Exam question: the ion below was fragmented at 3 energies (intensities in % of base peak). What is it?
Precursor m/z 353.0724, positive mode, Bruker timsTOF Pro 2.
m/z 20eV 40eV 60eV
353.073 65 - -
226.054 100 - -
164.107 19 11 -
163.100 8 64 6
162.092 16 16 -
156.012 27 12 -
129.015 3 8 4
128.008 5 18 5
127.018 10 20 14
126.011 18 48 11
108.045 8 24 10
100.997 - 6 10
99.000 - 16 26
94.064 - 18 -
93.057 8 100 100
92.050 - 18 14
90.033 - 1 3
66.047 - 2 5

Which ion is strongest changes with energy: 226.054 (C10H12NO3S+) at the low end, 93.057 (C6H7N+) at the high end.
Give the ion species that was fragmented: [M+H]+
Neutral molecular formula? C16H17ClN2O3S
SMILES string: CCCC(=O)Nc1ccc(S(=O)(=O)Nc2ccc(Cl)cc2)cc1
